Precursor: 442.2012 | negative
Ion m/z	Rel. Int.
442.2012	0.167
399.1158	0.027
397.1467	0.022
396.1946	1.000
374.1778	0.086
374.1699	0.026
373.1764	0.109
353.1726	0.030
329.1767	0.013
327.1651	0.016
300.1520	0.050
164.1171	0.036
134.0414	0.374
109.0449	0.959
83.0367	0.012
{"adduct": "[M+HCOO]-", "neutral_mass": "397.2026", "candidate_formulas": "C14H32ClN7O2S (+0.8 ppm), C20H24FN7O (+0.9 ppm), C19H31F4NOS (-8.2 ppm), C21H29F2NO4 (-8.7 ppm); 67 CHNOPSFCl formulas within 10 ppm", "formula": "C20H24FN7O", "rdbe": "12", "smiles": "Cc1nnnn1C(Cc1ccc(F)cc1)C(=O)N1CCC(Cc2cnn(C)c2)C1", "instrument": "Bruker timsTOF Pro 2", "collision_energy": "20 eV", "ccs": "197.8"}
